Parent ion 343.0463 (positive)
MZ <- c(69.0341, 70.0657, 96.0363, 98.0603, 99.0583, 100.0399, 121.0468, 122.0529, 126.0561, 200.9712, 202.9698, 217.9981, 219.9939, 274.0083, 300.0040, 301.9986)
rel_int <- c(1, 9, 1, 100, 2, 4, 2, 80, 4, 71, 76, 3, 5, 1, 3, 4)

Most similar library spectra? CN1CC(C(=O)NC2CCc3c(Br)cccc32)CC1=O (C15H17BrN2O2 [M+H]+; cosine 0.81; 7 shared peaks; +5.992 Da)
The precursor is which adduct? [M+H]+
What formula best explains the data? C14H16BrFN2O2
What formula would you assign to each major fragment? 200.9712 C8H7BrF+; 122.0529 C8H7F+; 100.0399 C4H6NO2+; 98.0603 C5H8NO+; 70.0657 C4H8N+
Best-matching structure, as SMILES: CN1CC(C(=O)NCCc2ccc(F)c(Br)c2)CC1=O
Title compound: N-[2-(3-bromo-4-fluorophenyl)ethyl]-1-methyl-5-oxopyrrolidine-3-carboxamide
Which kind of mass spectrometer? Bruker timsTOF Pro 2
Collision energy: 40 eV
CCS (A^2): 158.8
